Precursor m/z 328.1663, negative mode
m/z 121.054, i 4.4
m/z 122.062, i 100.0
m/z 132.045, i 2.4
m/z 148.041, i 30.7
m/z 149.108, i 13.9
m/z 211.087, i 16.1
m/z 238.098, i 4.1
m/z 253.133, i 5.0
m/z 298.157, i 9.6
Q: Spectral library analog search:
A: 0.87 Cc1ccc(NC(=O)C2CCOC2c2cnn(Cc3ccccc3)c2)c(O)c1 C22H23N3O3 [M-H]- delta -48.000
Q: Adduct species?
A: [M-H]-
Q: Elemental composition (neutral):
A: C18H23N3O3
Q: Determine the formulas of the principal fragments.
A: 298.157 C17H20N3O2-, 253.133 C16H17N2O-, 149.108 C9H13N2-, 148.041 C8H6NO2-, 122.062 C7H8NO-
Q: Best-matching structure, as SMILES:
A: Cc1ccc(O)c(NC(=O)C2CCOC2c2cnn(C(C)C)c2)c1
Q: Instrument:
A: Bruker timsTOF Pro 2
Q: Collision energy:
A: 40 eV
Q: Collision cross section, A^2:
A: 193.7
